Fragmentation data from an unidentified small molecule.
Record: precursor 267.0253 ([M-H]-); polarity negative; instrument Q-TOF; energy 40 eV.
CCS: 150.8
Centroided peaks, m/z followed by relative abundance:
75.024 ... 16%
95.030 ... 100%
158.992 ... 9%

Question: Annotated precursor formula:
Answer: C11H8FN2O3S-
Question: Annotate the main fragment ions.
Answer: 158.992 C6H4FO2S-, 95.030 C6H4F-, 75.024 C6H3-
Question: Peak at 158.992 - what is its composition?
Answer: C6H4FO2S-
Question: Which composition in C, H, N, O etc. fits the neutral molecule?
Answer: C11H9FN2O3S
Question: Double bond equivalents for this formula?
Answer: 8
Question: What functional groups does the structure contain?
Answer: sulfonamide; benzene ring; pyridine; aryl fluoride
Question: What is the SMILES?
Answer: O=S(=O)(Nc1cccnc1O)c1ccccc1F
Question: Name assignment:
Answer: 2-fluoro-N-(2-hydroxypyridin-3-yl)benzene-1-sulfonamide
